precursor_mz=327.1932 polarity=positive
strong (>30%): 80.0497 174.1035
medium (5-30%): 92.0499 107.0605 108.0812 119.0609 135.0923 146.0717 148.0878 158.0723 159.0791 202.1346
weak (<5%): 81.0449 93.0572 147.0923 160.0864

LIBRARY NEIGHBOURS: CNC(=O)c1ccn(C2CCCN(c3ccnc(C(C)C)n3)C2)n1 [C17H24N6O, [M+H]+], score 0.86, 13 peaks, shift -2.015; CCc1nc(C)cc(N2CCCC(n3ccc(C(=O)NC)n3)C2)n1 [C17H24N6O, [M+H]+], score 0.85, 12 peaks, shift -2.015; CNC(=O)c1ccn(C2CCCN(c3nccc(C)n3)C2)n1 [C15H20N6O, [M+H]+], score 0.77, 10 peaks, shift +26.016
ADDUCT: [M+H]+
NEUTRAL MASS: 326.1855
CANDIDATE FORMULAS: C17H22N6O (+1.3 ppm), C14H23FN6O2 (-2.2 ppm), C16H29F3OS (-9.8 ppm); 33 CHNOPSFCl formulas within 10 ppm
FORMULA: C17H22N6O
FRAGMENTS: 202.1346 C12H16N3+, 174.1035 C10H12N3+, 158.0723 C9H8N3+, 148.0878 C8H10N3+, 135.0923 C8H11N2+, 119.0609 C7H7N2+, 107.0605 C6H7N2+, 80.0497 C5H6N+
SMILES: CNC(=O)c1ccn(C2CCCN(c3ccnc(C4CC4)n3)C2)n1
INSTRUMENT: Bruker timsTOF Pro 2
COLLISION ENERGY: 60 eV
CCS: 179.8
